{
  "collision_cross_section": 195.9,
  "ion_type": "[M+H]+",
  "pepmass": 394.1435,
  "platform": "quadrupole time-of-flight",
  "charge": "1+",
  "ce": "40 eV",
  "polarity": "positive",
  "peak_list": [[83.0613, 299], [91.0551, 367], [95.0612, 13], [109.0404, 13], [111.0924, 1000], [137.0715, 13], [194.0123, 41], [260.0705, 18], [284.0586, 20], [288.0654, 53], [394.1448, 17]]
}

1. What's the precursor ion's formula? C21H21ClN5O+
2. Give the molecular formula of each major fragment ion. 111.0924 C6H11N2+, 91.0551 C7H7+, 83.0613 C4H7N2+
3. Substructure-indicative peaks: 91.0551 = benzyl/tropylium
4. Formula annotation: C21H20ClN5O
5. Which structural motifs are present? amide, benzene ring, imidazole, pyrazole, aryl chloride
6. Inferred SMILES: CCn1nc(C)cc1C(=O)Nc1nc2cccc(Cl)c2n1Cc1ccccc1
